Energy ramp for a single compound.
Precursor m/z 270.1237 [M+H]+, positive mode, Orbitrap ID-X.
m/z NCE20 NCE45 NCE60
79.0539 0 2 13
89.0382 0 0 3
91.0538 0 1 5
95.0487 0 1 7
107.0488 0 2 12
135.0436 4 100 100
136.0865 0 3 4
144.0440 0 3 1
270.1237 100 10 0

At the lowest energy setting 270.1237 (C15H16N3O2+) is the base peak; at the highest, 135.0436 (C8H7O2+) is.
Question: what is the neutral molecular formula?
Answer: C15H15N3O2
Question: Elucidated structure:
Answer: O=C(O)c1cccc(CNc2ncnc3c2CCC3)c1
